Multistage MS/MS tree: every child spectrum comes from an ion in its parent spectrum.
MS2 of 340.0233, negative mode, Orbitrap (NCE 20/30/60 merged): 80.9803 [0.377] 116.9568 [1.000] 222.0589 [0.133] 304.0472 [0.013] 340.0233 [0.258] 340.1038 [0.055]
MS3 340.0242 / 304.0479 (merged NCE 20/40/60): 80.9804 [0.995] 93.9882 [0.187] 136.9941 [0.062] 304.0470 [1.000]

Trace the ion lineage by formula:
C15H15ClNO2S2-, minus ClH gives C15H14NO2S2-
adduct	[M-H]-
formula	C15H16ClNO2S2
smiles	O=C(NCC1(c2ccsc2)CCOCC1)c1ccc(Cl)s1
